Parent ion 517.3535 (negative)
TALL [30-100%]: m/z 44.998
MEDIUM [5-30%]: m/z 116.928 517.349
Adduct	[M+HCOO]-
Candidate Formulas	C30H48O4 (+0.1 ppm), C23H48N6O2S (-1.4 ppm), C31H44N4 (-2.8 ppm); 16 CHNOPSFCl formulas within 5 ppm
Formula	C30H48O4
Smiles	CC(C(O)C=CC(C)(C)O)C1CCC2(C)C3C(=O)C=C4C(CCC(O)C4(C)C)C3(C)CCC12C
Instrument	Orbitrap ID-X
Collision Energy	NCE 20
